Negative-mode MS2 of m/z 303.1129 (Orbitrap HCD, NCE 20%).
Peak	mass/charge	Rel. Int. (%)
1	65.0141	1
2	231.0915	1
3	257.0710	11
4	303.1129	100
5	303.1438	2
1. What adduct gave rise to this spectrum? [M-H]-
2. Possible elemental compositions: C9H22F2N4OS2 (-0.4 ppm), C14H16F4N2O (+1.0 ppm), C11H20N4O4S (-1.1 ppm), C16H20ClF3 (-1.3 ppm), C11H23ClF2N2OS (+4.6 ppm); 21 CHNOPSFCl formulas within 5 ppm
3. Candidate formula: C11H20N4O4S
4. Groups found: ester, tertiary amine, sulfonamide, pyrazole
5. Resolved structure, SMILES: CN(CC)CCNS(=O)(=O)c1[nH]ncc1C(=O)OCC
